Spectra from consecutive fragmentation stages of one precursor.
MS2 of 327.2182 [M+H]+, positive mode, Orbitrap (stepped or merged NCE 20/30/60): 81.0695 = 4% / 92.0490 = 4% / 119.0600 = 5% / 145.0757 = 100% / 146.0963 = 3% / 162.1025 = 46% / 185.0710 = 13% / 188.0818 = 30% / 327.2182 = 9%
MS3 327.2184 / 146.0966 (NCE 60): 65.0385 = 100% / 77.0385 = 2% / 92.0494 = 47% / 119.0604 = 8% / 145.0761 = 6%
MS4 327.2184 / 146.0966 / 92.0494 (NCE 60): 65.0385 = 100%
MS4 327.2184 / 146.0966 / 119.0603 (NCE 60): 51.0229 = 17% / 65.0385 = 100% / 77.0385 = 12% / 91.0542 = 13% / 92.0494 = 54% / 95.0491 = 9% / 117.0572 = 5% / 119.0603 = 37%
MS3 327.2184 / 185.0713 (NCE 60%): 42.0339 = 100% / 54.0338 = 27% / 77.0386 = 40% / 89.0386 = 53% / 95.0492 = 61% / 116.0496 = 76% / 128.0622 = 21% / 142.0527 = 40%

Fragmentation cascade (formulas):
C19H27N4O+, minus C9H15N3O gives C10H12N+, minus C4H6 gives C6H6N+
{"formula": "C19H26N4O", "smiles": "CC(NC(=O)NC1CCC2CCCC2C1)c1nc2ccccc2[nH]1"}
